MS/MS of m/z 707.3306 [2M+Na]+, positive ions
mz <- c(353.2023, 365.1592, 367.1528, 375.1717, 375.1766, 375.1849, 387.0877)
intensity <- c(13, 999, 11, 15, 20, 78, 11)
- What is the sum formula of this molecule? C18H22N4O3
- Assign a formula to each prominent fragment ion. 365.1592 C18H22N4NaO3+
- MS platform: Bruker timsTOF Pro 2
- Which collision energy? 20 eV
- CCS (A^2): 255.9
